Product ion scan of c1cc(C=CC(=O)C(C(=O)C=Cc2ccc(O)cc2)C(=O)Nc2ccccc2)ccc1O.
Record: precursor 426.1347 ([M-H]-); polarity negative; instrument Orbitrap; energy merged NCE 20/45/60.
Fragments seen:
92.0499 = 5 [C6H6N-]; 95.0134 = 7; 117.0342 = 4 [C8H5O-]; 119.0498 = 100 [C8H7O-]; 143.0498 = 23 [C10H7O-]; 145.0289 = 9 [C9H5O2-]; 172.0398 = 6 [C10H6NO2-]; 187.0394 = 15 [C11H7O3-]; 214.0508 = 5 [C12H8NO3-]; 218.0445 = 10; 223.0753 = 9; 262.0860 = 11 [C17H12NO2-]; 320.0911 = 4 [C19H14NO4-]; 324.0851 = 5; 333.0746 = 10 [C20H13O5-]; 426.1330 = 98 [C26H20NO5-]
